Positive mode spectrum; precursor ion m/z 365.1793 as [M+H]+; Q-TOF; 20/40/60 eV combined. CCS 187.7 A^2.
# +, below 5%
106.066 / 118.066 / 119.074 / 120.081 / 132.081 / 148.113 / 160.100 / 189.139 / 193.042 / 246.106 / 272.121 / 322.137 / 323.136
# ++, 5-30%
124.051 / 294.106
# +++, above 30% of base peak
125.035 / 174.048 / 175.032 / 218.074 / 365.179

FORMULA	C18H22F2N4O2
SMILES	CCC1CN(c2ccccc2)CCN1C(=O)c1cc(OC(F)F)n(C)n1
